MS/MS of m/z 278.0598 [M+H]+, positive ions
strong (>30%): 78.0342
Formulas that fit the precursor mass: C12H11N3O3S (+1.5 ppm), C9H9F2N3O5 (+5.4 ppm), C7H11F4N3O2S (+6.2 ppm), C11H14Cl2FN3 (-8.5 ppm); 44 CHNOPSFCl formulas within 10 ppm. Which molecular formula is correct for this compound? C12H11N3O3S. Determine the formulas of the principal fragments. 78.0342 C5H4N+. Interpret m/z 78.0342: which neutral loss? C7H8N2O3S. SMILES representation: COC(=O)Cc1csc(NC(=O)c2ccccn2)n1. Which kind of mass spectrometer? Bruker timsTOF Pro 2. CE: 60 eV. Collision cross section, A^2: 159.6.
